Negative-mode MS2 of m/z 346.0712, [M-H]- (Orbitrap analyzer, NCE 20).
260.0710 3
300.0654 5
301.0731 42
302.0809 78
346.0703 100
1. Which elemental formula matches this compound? C20H13NO5
2. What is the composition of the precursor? C20H12NO5-
3. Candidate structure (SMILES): Nc1ccc2c(c1)C(=O)OC21c2ccc(O)cc2Oc2cc(O)ccc21
4. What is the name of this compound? 5-Aminofluorescein
